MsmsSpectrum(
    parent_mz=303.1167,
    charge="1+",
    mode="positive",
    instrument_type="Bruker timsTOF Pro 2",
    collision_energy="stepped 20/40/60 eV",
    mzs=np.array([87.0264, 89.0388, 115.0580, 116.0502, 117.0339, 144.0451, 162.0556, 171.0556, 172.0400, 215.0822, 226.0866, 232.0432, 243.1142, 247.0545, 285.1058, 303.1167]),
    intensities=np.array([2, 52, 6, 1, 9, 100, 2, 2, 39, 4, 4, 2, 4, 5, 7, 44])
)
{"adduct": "[M+H]+", "neutral_mass": "302.1089", "precursor_ion": "C16H19N2O2S+", "fragments": "285.1058 C16H17N2OS+, 172.0400 C10H6NO2+, 144.0451 C9H6NO+", "neutral_losses": "H2O (water) to 285.1058", "formula": "C16H18N2O2S", "rdbe": "9", "groups": "amide, thioether, benzene ring, pyridine", "smiles": "C1N(C(=O)c2cc3ccccc3c(=O)[nH]2)CCSC1(C)C"}
